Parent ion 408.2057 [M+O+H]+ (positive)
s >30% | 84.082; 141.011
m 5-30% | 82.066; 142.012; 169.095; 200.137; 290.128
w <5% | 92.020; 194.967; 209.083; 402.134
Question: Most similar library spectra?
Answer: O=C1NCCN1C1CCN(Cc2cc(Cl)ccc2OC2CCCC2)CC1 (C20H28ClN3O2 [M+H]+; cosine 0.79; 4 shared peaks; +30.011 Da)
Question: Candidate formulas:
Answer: C18H33NO6S (+1.7 ppm), C21H30ClN3O2 (+2.2 ppm), C14H32F2N3O5P (-3.2 ppm), C15H29N5O7 (-8.2 ppm); 63 CHNOPSFCl formulas within 10 ppm
Question: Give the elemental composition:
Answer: C21H30ClN3O2
Question: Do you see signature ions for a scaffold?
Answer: 84.082 = tetrahydropyridinium (piperidine type)
Question: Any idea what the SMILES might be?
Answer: O=C1NCCCN1C1CCN(Cc2cc(Cl)ccc2OC2CCCC2)CC1
Question: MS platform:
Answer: Bruker timsTOF Pro 2
Question: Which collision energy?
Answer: 40 eV
